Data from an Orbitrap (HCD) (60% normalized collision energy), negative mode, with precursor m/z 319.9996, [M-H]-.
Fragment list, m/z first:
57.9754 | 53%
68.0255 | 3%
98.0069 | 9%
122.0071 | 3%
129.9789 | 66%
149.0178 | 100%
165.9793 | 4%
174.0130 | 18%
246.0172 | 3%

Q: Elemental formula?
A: C13H11N3OS3
Q: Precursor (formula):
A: C13H10N3OS3-
Q: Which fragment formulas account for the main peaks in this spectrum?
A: 149.0178 C7H5N2S-, 129.9789 C4H4NS2-, 98.0069 C4H4NS-, 57.9754 CNS-
Q: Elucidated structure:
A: Cc1csc(SCC(=O)Nc2nc3ccccc3s2)n1
